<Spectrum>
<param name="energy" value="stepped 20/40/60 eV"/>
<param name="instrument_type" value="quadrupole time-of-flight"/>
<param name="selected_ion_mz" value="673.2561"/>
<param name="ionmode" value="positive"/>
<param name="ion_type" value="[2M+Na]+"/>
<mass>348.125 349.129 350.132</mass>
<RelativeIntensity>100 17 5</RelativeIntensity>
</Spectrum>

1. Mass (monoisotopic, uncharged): 325.1348
2. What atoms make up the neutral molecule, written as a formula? C16H23NO4S
3. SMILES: CC(O)CS(=O)(=O)C(C)C(=O)N1c2ccccc2CCC1C
